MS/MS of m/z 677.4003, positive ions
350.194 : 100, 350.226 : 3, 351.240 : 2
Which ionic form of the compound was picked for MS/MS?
[2M+Na]+
Exact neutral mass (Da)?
327.2059
What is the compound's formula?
C18H25N5O
Assigned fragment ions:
350.194 C18H25N5NaO+
Anyone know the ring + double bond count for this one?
9
Instrument:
Bruker timsTOF Pro 2
Energy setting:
stepped 20/40/60 eV
CCS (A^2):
263.9
